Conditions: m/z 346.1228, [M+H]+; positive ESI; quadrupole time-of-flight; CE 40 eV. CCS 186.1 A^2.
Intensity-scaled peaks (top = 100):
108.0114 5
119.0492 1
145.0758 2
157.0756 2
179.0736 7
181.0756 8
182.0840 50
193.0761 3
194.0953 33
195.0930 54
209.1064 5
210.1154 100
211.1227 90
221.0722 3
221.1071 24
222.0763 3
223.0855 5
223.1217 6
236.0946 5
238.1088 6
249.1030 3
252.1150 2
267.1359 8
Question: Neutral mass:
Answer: 345.1147
Question: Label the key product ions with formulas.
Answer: 267.1359 C16H17N3O+; 238.1088 C15H14N2O+; 223.1217 C15H15N2+; 221.1071 C15H13N2+; 211.1227 C14H15N2+; 195.0930 C13H11N2+; 181.0756 C12H9N2+; 108.0114 C2H6NO2S+
Question: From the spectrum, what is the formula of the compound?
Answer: C17H19N3O3S
Question: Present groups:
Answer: amide; sulfonamide; benzene ring; indole
Question: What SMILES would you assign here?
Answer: CCn1c2ccccc2c2cc(NC(=O)CNS(C)(=O)=O)ccc21
Question: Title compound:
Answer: N-(9-ethyl-9H-carbazol-3-yl)-2-methanesulfonamidoacetamide
